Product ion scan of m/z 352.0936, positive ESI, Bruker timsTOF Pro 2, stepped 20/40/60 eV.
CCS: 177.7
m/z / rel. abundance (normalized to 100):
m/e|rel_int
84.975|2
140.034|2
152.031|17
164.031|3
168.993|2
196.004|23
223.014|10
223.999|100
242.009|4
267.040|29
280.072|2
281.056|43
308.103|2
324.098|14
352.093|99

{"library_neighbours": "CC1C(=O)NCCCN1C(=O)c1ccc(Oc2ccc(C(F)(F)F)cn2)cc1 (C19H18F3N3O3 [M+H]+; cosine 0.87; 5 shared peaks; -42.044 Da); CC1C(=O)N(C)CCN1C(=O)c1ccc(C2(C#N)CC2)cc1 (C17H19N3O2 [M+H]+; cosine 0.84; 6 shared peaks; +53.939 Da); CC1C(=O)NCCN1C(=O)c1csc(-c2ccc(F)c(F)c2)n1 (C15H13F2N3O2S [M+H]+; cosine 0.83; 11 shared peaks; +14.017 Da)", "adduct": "[M+H]+", "formula": "C16H15F2N3O2S", "neutral_losses": "CO (carbon monoxide) to 324.098", "groups": "amide, lactam, benzene ring, piperazine, thiazole, aryl fluoride", "smiles": "CC1C(=O)N(C)CCN1C(=O)c1csc(-c2c(F)cccc2F)n1"}
